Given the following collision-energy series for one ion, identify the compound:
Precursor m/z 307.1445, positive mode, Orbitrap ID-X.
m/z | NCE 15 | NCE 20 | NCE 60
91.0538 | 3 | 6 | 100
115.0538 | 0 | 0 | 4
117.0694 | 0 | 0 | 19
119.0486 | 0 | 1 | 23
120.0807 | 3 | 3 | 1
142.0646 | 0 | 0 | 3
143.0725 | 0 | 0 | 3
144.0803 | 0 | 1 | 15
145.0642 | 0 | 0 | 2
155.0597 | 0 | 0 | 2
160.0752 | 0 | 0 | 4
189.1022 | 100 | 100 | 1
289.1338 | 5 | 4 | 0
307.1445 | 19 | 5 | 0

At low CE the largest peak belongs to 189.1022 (C11H13N2O+); by high CE, 91.0538 (C7H7+) is largest.
ADDUCT	[M+H]+
FRAGMENTS	189.1022 C11H13N2O+; 144.0803 C10H10N+; 119.0486 C8H7O+; 91.0538 C7H7+
FORMULA	C19H18N2O2
SMILES	Cc1ccc(-c2cc(CNC(=O)Cc3ccccc3)no2)cc1
